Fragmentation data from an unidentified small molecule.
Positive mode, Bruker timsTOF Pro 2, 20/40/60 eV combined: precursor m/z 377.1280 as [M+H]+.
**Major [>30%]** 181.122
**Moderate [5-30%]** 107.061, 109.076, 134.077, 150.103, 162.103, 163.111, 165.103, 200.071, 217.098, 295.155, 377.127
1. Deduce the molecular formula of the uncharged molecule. C17H20N4O4S
2. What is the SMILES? CCn1cc(C2OCCC2NS(=O)(=O)Cc2noc3ccccc23)cn1
